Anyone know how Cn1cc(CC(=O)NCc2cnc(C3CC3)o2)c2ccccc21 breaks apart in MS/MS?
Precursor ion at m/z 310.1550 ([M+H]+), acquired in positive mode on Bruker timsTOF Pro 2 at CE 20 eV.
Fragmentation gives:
<masses>110.061 122.060 139.087 144.081 173.107 179.082 201.103 213.103 225.103 242.129 243.116 310.155</masses>
<heights>31 100 13 55 4 4 13 6 13 6 6 52</heights>
<label>"C6H8NO+" "C7H8NO+" "C7H11N2O+" "C10H10N+" "C11H13N2+" "C9H11N2O2+" "C12H13N2O+" "" "" "C14H16N3O+" "" "C18H20N3O2+"</label>
